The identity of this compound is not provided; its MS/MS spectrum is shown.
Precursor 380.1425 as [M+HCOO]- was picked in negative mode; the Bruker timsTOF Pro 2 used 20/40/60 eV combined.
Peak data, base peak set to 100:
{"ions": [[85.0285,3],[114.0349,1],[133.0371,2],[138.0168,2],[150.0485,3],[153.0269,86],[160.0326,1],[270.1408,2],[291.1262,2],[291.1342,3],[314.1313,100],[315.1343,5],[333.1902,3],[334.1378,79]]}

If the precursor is [M+HCOO]-, then M = 380.1425 - 44.9982 = 335.1443 Da.
10 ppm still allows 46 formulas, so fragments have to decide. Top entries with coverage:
C17H19F2N3O2 -0.7 ppm, 99%
C12H20ClF2N7 +1.8 ppm, 99%
C10H19F2N9S -2.8 ppm, 99%
C12H17N9O3 -3.4 ppm, 99%
C13H15F2N9 +7.3 ppm, 99%
The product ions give C17H19F2N3O2 and C12H17N9O3 the same support; formula: C17H19F2N3O2 (-0.7 ppm, RDBE 9).
Fragment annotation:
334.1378 C17H18F2N3O2-, loss of formic acid from the adduct (CH2O2)
314.1313 C17H17FN3O2-, loss of CH3FO2
153.0269 C7H3F2N2-, loss of C11H17NO4
Solution: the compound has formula C17H19F2N3O2 and SMILES N#Cc1cc(F)c(N2CCC(C3OCCC3C(N)=O)CC2)c(F)c1.
